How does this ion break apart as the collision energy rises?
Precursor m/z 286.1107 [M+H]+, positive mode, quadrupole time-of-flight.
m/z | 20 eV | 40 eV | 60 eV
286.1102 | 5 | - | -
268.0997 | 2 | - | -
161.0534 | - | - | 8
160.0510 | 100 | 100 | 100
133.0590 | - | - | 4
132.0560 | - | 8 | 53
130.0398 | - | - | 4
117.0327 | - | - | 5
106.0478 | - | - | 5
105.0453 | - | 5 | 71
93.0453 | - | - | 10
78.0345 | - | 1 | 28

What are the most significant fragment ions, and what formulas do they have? 160.0510 C8H6N3O+, 132.0560 C7H6N3+. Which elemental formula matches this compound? C14H12FN5O. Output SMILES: Cc1ccn2ncc(C(=O)NCc3ccc(F)cn3)c2n1.
